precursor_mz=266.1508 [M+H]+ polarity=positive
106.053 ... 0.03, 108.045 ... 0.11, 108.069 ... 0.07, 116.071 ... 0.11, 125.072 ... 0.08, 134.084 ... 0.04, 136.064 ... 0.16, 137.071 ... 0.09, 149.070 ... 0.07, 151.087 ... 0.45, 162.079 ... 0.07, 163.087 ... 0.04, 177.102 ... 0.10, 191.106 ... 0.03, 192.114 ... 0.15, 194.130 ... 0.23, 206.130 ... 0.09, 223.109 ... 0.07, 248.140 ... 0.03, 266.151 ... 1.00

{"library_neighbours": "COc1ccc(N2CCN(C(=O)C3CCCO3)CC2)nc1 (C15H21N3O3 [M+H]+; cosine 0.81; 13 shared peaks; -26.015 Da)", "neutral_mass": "265.1426", "candidate_formulas": "C13H19N3O3 (+3.3 ppm), C11H16FN7 (-6.0 ppm), C10H23N3O3S (-9.4 ppm), C13H22ClF2N (+10.0 ppm); 11 CHNOPSFCl formulas within 10 ppm", "formula": "C13H19N3O3", "fragments": "194.130 C10H16N3O+, 151.087 C8H11N2O+, 136.064 C7H8N2O+", "rdbe": "6", "smiles": "COCC(=O)N1CCN(c2ccc(OC)cn2)CC1", "instrument": "Bruker timsTOF Pro 2", "collision_energy": "stepped 20/40/60 eV", "ccs": "157.1"}
